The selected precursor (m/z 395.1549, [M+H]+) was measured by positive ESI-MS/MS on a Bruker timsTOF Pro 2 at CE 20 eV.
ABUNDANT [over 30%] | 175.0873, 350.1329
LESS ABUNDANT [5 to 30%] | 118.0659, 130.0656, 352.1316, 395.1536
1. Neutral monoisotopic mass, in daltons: 394.1463
2. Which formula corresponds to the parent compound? C21H22N4O2S
3. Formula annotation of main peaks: 350.1329 C20H20N3OS+, 175.0873 C10H11N2O+, 130.0656 C9H8N+
4. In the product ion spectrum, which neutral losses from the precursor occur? CH3NO (formamide (or NH3 + CO)) to 350.1329
5. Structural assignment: N#Cc1c(NC(=O)CN2c3ccccc3CC2C(N)=O)sc2c1CCCCC2
